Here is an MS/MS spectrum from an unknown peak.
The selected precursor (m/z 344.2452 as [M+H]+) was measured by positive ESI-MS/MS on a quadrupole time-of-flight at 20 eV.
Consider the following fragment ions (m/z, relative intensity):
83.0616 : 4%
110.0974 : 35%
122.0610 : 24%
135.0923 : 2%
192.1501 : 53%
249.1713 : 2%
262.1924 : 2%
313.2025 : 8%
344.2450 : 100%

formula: C19H29N5O
smiles: c1ncc(C2C(CN(C)C(=O)c3c(C)ccn3C)CCCN2C)n1C
